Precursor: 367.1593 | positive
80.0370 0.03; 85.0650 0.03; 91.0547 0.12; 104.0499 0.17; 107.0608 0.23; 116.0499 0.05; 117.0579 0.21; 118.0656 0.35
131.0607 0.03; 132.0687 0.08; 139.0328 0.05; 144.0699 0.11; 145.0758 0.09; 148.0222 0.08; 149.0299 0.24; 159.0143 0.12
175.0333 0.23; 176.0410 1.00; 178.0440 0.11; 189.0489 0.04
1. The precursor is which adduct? [M+H]+
2. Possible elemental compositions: C20H22N4OS (+1.6 ppm), C17H29ClFO3P (-1.8 ppm), C9H22ClF3N8O2 (+3.8 ppm), C11H22N6O8 (+5.8 ppm); 81 CHNOPSFCl formulas within 10 ppm
3. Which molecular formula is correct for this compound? C20H22N4OS
4. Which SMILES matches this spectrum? CC(Sc1ncc(-c2ccccc2)n1CC1CCCO1)c1ncccn1
5. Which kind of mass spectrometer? Bruker timsTOF Pro 2
6. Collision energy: 60 eV
7. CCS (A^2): 186.8
